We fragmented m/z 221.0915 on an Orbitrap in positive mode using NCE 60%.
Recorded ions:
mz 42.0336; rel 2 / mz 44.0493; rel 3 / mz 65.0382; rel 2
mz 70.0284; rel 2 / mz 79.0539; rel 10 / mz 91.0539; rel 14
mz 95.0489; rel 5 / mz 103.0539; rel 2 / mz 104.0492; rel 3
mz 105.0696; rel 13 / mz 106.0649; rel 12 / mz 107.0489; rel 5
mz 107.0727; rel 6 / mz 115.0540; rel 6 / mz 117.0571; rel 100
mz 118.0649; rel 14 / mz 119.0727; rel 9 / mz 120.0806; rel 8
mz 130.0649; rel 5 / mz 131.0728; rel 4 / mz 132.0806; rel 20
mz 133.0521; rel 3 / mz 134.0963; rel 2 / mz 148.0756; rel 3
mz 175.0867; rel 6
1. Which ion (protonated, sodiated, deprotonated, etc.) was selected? [M+H]+
2. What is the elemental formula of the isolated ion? C11H13N2O3+
3. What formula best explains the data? C11H12N2O3
4. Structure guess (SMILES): Cc1c(C(=O)O)cccc1N1CCNC1=O
